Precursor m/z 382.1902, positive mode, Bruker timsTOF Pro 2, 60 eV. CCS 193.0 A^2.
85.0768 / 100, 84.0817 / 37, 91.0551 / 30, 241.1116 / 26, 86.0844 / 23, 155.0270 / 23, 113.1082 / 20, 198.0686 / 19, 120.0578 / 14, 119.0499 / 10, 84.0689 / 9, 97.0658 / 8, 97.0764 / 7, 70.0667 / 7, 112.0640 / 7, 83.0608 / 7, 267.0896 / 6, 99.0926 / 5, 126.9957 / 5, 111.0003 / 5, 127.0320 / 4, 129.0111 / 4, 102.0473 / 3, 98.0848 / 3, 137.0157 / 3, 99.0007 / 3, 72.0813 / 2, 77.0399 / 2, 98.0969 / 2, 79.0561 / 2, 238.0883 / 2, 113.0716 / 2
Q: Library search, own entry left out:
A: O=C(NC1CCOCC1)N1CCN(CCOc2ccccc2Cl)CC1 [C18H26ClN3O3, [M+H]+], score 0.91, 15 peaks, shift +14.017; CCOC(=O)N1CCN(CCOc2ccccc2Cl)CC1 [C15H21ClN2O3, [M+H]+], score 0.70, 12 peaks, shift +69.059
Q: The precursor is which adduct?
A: [M+H]+
Q: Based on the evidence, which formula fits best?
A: C19H28ClN3O3
Q: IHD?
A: 7
Q: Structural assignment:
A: C1(CNC(=O)N2CCN(CCOc3ccccc3Cl)CC2)CCCOC1
Q: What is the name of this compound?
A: 4-[2-(2-chlorophenoxy)ethyl]-N-[(oxan-3-yl)methyl]piperazine-1-carboxamide
